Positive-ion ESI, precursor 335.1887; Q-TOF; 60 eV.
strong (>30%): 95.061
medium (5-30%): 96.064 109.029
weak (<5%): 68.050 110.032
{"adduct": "[M+H]+", "formula": "C17H23FN4O2", "fragments": "109.029 C6H5O2+; 95.061 C5H7N2+", "groups": "amide, tertiary amine, pyrrolidine, furan, pyrazole", "smiles": "n1(C)nccc1CN1CC(F)CC1CN(C)C(=O)c1ccoc1C"}
